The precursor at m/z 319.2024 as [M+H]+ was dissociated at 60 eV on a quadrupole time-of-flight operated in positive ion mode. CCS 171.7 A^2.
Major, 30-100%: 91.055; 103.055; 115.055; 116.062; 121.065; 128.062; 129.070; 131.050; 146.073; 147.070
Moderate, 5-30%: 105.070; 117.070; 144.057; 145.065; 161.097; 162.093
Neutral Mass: 318.1943
Candidate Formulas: C11H26N8OS (+0.3 ppm), C18H26N2O3 (+2.5 ppm), C8H24F2N8O3 (+3.7 ppm), C12H27N6O2P (+5.7 ppm); 17 CHNOPSFCl formulas within 10 ppm
Formula: C18H26N2O3
Fragments: 146.073 C10H10O+, 131.050 C9H7O+, 128.062 C10H8+, 121.065 C8H9O+, 91.055 C7H7+
Groups: methoxy; urea; benzene ring
Smiles: COCC(NC(=O)N1CCc2cccc(OC)c2CC1)C1CC1
Name: N-(1-cyclopropyl-2-methoxyethyl)-6-methoxy-2,3,4,5-tetrahydro-1H-3-benzazepine-3-carboxamide
